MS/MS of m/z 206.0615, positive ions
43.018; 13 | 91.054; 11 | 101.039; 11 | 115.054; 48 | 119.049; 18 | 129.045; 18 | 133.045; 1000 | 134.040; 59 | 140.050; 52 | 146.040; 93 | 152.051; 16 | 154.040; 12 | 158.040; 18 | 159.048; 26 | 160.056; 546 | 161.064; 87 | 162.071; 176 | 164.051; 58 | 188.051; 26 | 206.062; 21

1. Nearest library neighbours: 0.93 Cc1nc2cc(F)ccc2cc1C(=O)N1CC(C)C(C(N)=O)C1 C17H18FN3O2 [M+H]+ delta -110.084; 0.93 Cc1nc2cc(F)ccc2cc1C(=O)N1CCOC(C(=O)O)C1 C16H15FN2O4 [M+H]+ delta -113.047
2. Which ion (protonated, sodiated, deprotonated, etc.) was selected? [M+H]+
3. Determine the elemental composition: C11H8FNO2
4. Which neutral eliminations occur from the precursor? CO2 (carbon dioxide) to 162.071; CH2O2 (formic acid (or H2O + CO)) to 160.056
5. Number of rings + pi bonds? 8
6. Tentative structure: c1c(C(=O)O)c(C)nc2cc(F)ccc12
7. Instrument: Orbitrap ID-X
8. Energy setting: 60% (normalized)
